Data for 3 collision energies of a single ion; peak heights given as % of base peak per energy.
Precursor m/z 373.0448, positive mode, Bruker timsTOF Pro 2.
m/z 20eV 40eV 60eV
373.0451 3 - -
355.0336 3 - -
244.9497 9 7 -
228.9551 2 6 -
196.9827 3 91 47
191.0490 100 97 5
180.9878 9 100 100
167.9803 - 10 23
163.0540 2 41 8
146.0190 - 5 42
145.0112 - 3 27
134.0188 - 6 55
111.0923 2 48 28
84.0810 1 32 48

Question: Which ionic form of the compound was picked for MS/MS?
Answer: [M+H]+
Question: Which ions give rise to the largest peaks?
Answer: 180.9878 C9H6ClS+; 146.0190 C9H6S+; 145.0112 C9H5S+; 111.0923 C6H11N2+; 84.0810 C5H10N+
Question: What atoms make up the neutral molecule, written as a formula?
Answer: C15H17ClN2O3S2
Question: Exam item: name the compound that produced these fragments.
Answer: 5-chloro-2-methyl-N-(2-oxoazepan-3-yl)-1-benzothiophene-3-sulfonamide
Question: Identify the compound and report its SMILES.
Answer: Cc1sc2ccc(Cl)cc2c1S(=O)(=O)NC1CCCCNC1=O
